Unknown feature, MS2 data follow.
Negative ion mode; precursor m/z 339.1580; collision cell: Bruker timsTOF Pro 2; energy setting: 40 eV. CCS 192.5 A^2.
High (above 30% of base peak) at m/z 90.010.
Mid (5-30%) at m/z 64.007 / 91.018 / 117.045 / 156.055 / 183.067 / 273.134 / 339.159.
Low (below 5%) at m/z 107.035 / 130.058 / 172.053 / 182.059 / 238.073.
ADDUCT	[M-H]-
FORMULA	C17H20N6O2
GROUPS	amide; tertiary amine; aniline nitrogen; nitrile; benzene ring; morpholine; pyrazole
NAME	4-(5-amino-4-cyano-1H-pyrazol-1-yl)-N-[2-(morpholin-4-yl)ethyl]benzamide
SMILES	N#Cc1cnn(-c2ccc(C(=O)NCCN3CCOCC3)cc2)c1N
